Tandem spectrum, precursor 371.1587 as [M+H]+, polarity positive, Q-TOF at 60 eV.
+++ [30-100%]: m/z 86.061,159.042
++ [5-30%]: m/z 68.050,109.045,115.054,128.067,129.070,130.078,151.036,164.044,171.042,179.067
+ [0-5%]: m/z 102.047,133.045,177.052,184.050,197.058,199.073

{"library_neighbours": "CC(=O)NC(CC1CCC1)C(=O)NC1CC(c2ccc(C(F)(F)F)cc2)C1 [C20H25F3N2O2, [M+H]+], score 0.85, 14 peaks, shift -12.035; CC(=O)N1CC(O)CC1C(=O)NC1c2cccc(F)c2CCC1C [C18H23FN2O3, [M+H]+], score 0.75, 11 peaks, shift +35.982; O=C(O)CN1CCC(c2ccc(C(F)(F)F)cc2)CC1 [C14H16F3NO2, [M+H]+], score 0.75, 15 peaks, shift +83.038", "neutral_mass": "370.1504", "formula": "C18H21F3N2O3", "fragments": "179.067 C11H9F2+; 171.042 C9H6F3+; 164.044 C10H6F2+; 159.042 C8H6F3+; 151.036 C9H5F2+; 130.078 C10H10+; 86.061 C4H8NO+; 68.050 C4H6N+", "smiles": "CC(=O)N1CC(O)CC1C(=O)NC1(c2cccc(C(F)(F)F)c2)CCC1"}
